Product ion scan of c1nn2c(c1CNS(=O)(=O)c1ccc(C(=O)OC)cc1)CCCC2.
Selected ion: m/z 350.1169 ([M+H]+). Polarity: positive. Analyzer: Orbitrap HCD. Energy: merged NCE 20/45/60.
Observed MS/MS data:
Ion at 81.045, int. 0.09 C4H5N2+; Ion at 103.018, int. 0.03 C7H3O+; Ion at 107.060, int. 0.12 C6H7N2+; Ion at 123.092, int. 0.57 C7H11N2+; Ion at 135.044, int. 0.06 C8H7O2+; Ion at 135.092, int. 0.88 C8H11N2+; Ion at 150.103, int. 0.05 C8H12N3+; Ion at 153.055, int. 0.04; Ion at 163.050, int. 0.12; Ion at 199.006, int. 0.06 C8H7O4S+; Ion at 336.101, int. 0.04 C15H18N3O4S+; Ion at 350.116, int. 1.00 C16H20N3O4S+
